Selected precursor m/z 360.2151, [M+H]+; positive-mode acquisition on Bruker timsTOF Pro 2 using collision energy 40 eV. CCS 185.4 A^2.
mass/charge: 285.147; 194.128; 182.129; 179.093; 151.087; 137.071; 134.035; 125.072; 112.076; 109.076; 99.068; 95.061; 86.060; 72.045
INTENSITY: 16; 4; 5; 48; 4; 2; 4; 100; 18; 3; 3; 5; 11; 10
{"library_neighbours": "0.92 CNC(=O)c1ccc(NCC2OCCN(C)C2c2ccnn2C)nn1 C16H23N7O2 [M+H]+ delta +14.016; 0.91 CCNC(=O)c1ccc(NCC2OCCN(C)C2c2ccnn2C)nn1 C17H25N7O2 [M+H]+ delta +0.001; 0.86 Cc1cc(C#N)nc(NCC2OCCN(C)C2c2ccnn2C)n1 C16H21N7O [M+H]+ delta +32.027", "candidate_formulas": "C22H30FNS (-1.3 ppm), C19H28F3NO2 (+1.7 ppm), C17H25N7O2 (+2.4 ppm), C16H29N3O6 (+6.1 ppm), C14H29N7O2S (-7.0 ppm); 35 CHNOPSFCl formulas within 10 ppm", "formula": "C17H25N7O2", "fragments": "179.093 C8H11N4O+, 125.072 C6H9N2O+, 112.076 C6H10NO+", "smiles": "CN(C)C(=O)c1ccc(NCC2OCCN(C)C2c2ccnn2C)nn1"}
